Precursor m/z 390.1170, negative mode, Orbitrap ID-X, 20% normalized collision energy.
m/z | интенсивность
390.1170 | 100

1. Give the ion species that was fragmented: [M-H]-
2. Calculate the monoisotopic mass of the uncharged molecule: 391.1245
3. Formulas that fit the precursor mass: C14H23FN5O3PS (-0.1 ppm), C21H15F2N5O (-0.5 ppm), C15H25N3O5S2 (+1.8 ppm), C17H24Cl2FN3O2 (+3.4 ppm); 61 CHNOPSFCl formulas within 5 ppm
4. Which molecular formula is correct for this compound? C21H15F2N5O
